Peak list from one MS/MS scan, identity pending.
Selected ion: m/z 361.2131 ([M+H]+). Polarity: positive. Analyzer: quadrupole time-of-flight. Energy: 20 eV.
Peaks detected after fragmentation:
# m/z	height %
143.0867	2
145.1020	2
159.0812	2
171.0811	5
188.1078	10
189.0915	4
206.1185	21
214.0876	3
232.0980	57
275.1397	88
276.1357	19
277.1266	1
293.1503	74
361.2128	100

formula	C20H28N2O4
name	2-(1-{[2-(cyclopentyloxy)ethyl]carbamoyl}piperidin-4-yl)benzoic acid
smiles	O=C(O)c1ccccc1C1CCN(C(=O)NCCOC2CCCC2)CC1
